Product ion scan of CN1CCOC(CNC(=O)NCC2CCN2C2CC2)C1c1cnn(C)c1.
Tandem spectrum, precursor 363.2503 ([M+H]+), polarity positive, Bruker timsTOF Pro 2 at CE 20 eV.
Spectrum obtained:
m/z: 70.065 Int.: 38, m/z: 110.097 Int.: 41, m/z: 112.076 Int.: 89, m/z: 127.123 Int.: 41, m/z: 153.102 Int.: 92, m/z: 182.129 Int.: 183,
m/z: 194.129 Int.: 130, m/z: 211.155 Int.: 66, m/z: 212.140 Int.: 45, m/z: 237.135 Int.: 155, m/z: 294.193 Int.: 543, m/z: 363.251 Int.: 1000
Ion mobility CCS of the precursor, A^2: 192.1
